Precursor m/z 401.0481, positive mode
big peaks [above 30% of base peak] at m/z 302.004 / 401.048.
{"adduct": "[M+H]+", "neutral_mass": "400.0397", "formula": "C18H13ClN4O3S", "precursor_ion": "C18H14ClN4O3S+", "smiles": "CCOC(=O)c1c(C)nc2sc3c(=O)nn[nH]c3c2c1-c1ccc(Cl)cc1", "instrument": "Orbitrap ID-X", "collision_energy": "merged NCE 20/30/60"}
